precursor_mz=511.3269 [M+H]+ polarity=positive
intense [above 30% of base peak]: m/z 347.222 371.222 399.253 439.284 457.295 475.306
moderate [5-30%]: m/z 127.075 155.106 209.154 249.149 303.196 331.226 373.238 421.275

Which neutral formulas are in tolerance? C24H51ClN4OS2 (+0.7 ppm), C28H46O8 (+0.7 ppm), C28H50Cl2F2O (-2.1 ppm), C25H49F2N2O2PS (-4.7 ppm); 56 CHNOPSFCl formulas within 5 ppm
Based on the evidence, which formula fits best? C28H46O8
Fragmentation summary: 475.306 C28H43O6+, 457.295 C28H41O5+, 439.284 C28H39O4+, 399.253 C25H35O4+, 373.238 C23H33O4+, 371.222 C23H31O4+, 347.222 C21H31O4+, 209.154 C13H21O2+
Precursor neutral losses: H4O2 (two waters) to 475.306
Which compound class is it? Lipids and lipid-like molecules > Steroids and steroid derivatives > Bile acids, alcohols and derivatives
Substructures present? ketone, alcohol, steroid-type tetracycle
Best-matching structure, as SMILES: CC(CC(O)C(C)(O)C1CCC2(O)C3=CC(=O)C4CC(O)C(O)CC4(C)C3CCC12C)C(C)(O)CO
Where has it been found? Chenopodium quinoa
Instrument: Orbitrap ID-X
Collision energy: 20% (normalized)
